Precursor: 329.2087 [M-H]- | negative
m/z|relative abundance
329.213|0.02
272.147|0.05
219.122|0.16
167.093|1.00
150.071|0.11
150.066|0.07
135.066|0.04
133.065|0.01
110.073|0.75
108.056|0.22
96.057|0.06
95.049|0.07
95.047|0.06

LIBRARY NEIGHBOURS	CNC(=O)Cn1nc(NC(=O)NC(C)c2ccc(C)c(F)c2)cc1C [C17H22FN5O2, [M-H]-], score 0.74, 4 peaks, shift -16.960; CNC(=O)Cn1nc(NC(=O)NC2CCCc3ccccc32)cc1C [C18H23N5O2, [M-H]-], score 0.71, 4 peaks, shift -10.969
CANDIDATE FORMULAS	C12H26F4N6 (+1.4 ppm), C17H26N6O (-2.5 ppm), C19H32F2S (-10.0 ppm); 19 CHNOPSFCl formulas within 10 ppm
FORMULA	C17H26N6O
FRAGMENTS	167.093 C7H11N4O-, 150.066 C7H8N3O-, 110.073 C5H8N3-, 108.056 C5H6N3-, 95.049 C6H7O-
NAME	N-(1,3-dimethyl-1H-pyrazol-5-yl)-2-[2-(1,3,5-trimethyl-1H-pyrazol-4-yl)pyrrolidin-1-yl]acetamide
SMILES	Cc1cc(NC(=O)CN2CCCC2c2c(C)nn(C)c2C)n(C)n1
INSTRUMENT	Bruker timsTOF Pro 2
COLLISION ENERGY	40 eV
CCS	187.3
